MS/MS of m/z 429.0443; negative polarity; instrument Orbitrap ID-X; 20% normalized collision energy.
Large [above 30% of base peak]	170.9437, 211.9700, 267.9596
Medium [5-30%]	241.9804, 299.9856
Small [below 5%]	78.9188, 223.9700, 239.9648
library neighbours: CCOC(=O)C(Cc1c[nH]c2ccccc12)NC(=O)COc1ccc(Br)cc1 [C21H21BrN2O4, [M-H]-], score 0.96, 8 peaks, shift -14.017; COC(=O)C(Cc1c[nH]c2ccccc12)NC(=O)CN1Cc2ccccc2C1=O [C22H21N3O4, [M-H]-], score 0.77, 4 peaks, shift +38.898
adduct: [M-H]-
formula: C20H19BrN2O4
fragments: 299.9856 C11H11BrNO4-; 267.9596 C10H7BrNO3-; 241.9804 C9H9BrNO2-; 211.9700 C8H7BrNO-; 170.9437 C6H4BrO-
smiles: COC(=O)C(Cc1c[nH]c2ccccc12)NC(=O)COc1ccc(Br)cc1
